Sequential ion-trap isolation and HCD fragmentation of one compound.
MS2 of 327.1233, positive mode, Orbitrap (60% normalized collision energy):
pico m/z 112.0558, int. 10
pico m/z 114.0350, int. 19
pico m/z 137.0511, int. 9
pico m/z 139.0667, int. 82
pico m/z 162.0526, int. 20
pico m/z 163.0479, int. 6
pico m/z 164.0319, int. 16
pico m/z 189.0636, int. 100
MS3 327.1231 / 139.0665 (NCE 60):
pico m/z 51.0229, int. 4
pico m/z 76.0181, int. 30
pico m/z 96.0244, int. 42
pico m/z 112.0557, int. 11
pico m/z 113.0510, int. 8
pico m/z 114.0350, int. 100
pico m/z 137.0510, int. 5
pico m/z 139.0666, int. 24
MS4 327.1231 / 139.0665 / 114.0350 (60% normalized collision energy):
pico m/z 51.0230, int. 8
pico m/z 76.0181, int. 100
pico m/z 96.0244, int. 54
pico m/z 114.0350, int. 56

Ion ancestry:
C15H15F4N4+, minus C8H7F3N2 gives C7H8FN2+
1. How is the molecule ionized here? [M+H]+
2. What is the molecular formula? C15H14F4N4
3. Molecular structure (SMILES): Fc1ccc(N2CCN(c3ccc(C(F)(F)F)cn3)CC2)nc1
